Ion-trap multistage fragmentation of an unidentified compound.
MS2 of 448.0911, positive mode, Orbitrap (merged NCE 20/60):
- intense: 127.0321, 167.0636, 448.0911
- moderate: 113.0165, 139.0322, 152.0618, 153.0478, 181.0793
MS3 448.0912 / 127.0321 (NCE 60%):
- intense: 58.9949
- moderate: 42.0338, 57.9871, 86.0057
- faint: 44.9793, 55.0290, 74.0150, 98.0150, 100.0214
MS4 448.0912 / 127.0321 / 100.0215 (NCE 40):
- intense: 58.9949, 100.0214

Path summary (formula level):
C21H23ClN3O2S2+, minus C16H16ClNO2S gives C5H7N2S+, minus CHN gives C4H6NS+
Precursor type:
[M+H]+
Which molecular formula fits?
C21H22ClN3O2S2
What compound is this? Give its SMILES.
O=S(=O)(NCC1CCCN(c2nccs2)C1)c1cccc(-c2ccc(Cl)cc2)c1
